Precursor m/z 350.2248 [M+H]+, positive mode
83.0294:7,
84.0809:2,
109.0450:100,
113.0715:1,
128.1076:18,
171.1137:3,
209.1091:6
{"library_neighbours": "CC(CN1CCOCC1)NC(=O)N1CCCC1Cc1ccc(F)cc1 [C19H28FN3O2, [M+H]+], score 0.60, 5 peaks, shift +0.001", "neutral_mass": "349.2166", "candidate_formulas": "C21H32ClNO (+0.8 ppm), C20H32NO2P (+1.3 ppm), C17H33FNO3P (-2.0 ppm), C19H28FN3O2 (+2.8 ppm), C24H28FN (-8.7 ppm); 22 CHNOPSFCl formulas within 10 ppm", "formula": "C19H28FN3O2", "fragments": "209.1091 C11H14FN2O+, 128.1076 C7H14NO+, 109.0450 C7H6F+", "smiles": "CC(CN1CCOCC1)NC(=O)N(Cc1ccccc1F)C1CCC1", "instrument": "Bruker timsTOF Pro 2", "collision_energy": "60 eV", "ccs": "181.2"}
